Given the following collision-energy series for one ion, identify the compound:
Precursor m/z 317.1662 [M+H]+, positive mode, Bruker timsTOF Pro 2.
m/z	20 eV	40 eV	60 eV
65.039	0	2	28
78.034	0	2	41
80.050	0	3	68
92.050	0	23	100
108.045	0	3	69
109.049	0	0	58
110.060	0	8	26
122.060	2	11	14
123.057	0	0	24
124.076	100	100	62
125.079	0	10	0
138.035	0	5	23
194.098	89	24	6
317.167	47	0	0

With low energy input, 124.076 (C7H10NO+) is the prominent product ion; with high energy input, 92.050 (C6H6N+) is.
fragments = 194.098 C11H13FNO+; 138.035 C7H5FNO+; 124.076 C7H10NO+; 122.060 C7H8NO+; 110.060 C6H8NO+; 108.045 C6H6NO+; 92.050 C6H6N+; 80.050 C5H6N+
formula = C18H21FN2O2
smiles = C1C(NCc2ccc(OC)nc2)c2ccc(F)cc2OC1(C)C
name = 7-fluoro-N-[(6-methoxypyridin-3-yl)methyl]-2,2-dimethyl-3,4-dihydro-2H-1-benzopyran-4-amine
